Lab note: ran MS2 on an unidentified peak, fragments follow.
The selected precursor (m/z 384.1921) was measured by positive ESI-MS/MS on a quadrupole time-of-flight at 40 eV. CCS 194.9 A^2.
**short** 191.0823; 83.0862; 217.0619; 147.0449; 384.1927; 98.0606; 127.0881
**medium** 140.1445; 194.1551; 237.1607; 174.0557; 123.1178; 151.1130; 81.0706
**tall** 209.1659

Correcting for [M+H]+, the parent compound comes out at 384.1921 - 1.0073 = 383.1848 Da.
We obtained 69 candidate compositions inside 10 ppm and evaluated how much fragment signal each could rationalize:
C21H25N3O4 +0.8 ppm, 100%
C14H25N9O2S -1.0 ppm, 100%
C16H26ClN7O2 +3.1 ppm, 100%
C15H26N7O3P +3.5 ppm, 100%
Parsimony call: C21H25N3O4 (+0.8 ppm, RDBE 11) beats C14H25N9O2S, which covers the fragments equally but needs more heteroatom kinds.
Taking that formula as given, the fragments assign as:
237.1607 C13H21N2O2+, loss of C8H5NO2
209.1659 C12H21N2O+, loss of C9H5NO3
194.1551 C12H20NO+, loss of C9H6N2O3
191.0823 C10H11N2O2+, loss of C11H15NO2
174.0557 C10H8NO2+, loss of C11H18N2O2
151.1130 C10H15O+, loss of C11H11N3O3
140.1445 C9H18N+, loss of C12H8N2O4
123.1178 C9H15+, loss of C12H11N3O4
81.0706 C6H9+, loss of C15H17N3O4
Substructures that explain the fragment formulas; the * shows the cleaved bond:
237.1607 *CCN1C(=O)NC2(CC(C)CC(C)(C)C2)C1=O
174.0557 *CCN1C(=O)c2ccccc2C1=O
151.1130 *C(=O)C1(*)CC(C)CC(C)(C)C1
140.1445 *NC1(*)CC(C)CC(C)(C)C1
Correct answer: CC1CC(C)(C)CC2(C1)NC(=O)N(CCN1C(=O)c3ccccc3C1=O)C2=O with formula C21H25N3O4
